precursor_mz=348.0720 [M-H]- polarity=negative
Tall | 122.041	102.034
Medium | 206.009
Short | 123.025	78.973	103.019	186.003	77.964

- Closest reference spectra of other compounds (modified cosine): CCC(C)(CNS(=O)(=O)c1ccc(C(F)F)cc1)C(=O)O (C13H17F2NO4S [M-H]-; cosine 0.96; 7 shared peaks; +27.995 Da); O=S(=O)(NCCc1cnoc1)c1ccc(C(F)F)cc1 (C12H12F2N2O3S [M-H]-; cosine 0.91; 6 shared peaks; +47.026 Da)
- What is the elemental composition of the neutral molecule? C14H17F2NO5S
- Assign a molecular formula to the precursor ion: C14H16F2NO5S-
- Connectivity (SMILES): O=C(O)C1(CNS(=O)(=O)c2ccc(C(F)F)cc2)CCOCC1
- Which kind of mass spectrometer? Bruker timsTOF Pro 2
- Energy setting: 60 eV
- Collision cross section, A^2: 185.4
